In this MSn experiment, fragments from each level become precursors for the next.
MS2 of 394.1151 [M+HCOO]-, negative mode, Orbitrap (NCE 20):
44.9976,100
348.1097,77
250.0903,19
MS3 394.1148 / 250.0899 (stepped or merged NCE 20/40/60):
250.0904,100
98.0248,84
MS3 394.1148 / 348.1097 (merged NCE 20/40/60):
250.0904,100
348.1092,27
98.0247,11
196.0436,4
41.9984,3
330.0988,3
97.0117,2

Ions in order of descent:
C19H24NO4S2-, minus C6H8O2S gives C13H16NO2S-
C19H24NO4S2-, minus CH2O2 gives C18H22NO2S2-
{"formula": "C18H23NO2S2", "smiles": "c1ccc(C2(C(=O)NCC(C)(O)Cc3ccsc3)CCCC2)s1"}
